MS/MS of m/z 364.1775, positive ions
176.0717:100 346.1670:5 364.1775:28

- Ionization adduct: [M+H]+
- Candidate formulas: C20H21N5O2 (+1.9 ppm), C14H26ClN5O4 (+8.0 ppm), C9H27ClFN9OS (-8.2 ppm), C18H20F3N5 (+8.7 ppm), C20H26FNO2S (+9.3 ppm); 57 CHNOPSFCl formulas within 10 ppm
- Candidate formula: C20H21N5O2
- Exercise: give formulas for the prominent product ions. 346.1670 C20H20N5O+; 176.0717 C10H10NO2+
- Neutral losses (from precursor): H2O (water) to 346.1670
- State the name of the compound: 4-(acetamidomethyl)-N-[2-(3-ethyl-1H-1,2,4-triazol-5-yl)phenyl]benzamide
- Candidate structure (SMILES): CCc1n[nH]c(-c2ccccc2NC(=O)c2ccc(CNC(C)=O)cc2)n1
- Instrument: Bruker timsTOF Pro 2
- Energy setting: 20 eV
- Collision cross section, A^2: 179.1
